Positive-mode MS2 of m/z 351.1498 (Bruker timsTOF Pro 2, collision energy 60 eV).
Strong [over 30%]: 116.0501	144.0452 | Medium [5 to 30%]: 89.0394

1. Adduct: [M+H]+
2. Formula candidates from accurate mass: C11H25F2N2O6P (+2.0 ppm), C16H28ClO4P (+3.3 ppm), C16H22N4O3S (+3.6 ppm); 68 CHNOPSFCl formulas within 10 ppm
3. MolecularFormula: C16H22N4O3S
4. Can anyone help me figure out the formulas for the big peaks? 144.0452 C9H6NO+; 116.0501 C8H6N+
5. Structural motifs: amide, sulfonamide, benzene ring, indole, piperazine
6. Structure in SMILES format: c1cc2[nH]ccc2cc1C(=O)N1CCN(S(=O)(=O)NC(C)C)CC1
